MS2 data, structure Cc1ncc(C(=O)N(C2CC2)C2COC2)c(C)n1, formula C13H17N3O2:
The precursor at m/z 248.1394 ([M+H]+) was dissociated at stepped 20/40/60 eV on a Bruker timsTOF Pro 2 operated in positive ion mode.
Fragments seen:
MZ | RA | Ion
80.0507 | 8 | C5H6N+
94.0298 | 22 | C5H4NO+
107.0612 | 11 | C6H7N2+
108.0817 | 2 | C7H10N+
121.0767 | 2 | 
135.0562 | 100 | C7H7N2O+
137.0718 | 6 | C7H9N2O+
176.0823 | 2 | C9H10N3O+
177.1026 | 3 | 
190.0968 | 2 | C10H12N3O+
207.1135 | 3 | 
218.1290 | 3 | C12H16N3O+
220.1088 | 3 | C11H14N3O2+
248.1399 | 66 | C13H18N3O2+
Ion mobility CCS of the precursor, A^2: 158.9
